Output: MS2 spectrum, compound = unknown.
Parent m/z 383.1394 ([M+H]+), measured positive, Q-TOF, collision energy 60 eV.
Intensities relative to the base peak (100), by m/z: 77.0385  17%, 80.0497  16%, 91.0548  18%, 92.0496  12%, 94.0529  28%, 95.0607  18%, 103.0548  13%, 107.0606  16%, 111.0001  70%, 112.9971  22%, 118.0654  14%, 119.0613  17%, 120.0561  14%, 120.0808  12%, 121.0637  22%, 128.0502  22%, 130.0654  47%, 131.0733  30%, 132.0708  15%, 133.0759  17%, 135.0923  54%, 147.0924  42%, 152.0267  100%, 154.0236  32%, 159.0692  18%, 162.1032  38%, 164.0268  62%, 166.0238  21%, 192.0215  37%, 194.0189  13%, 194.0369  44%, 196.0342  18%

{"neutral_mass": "382.1309", "precursor_ion": "C19H20ClN6O+", "formula": "C19H19ClN6O", "rdbe": "13", "groups": "amide, benzene ring, imidazole, aryl chloride", "smiles": "Cc1c(C(=O)N2CCc3c(ncn3C3CC3)C2)nnn1-c1cccc(Cl)c1"}
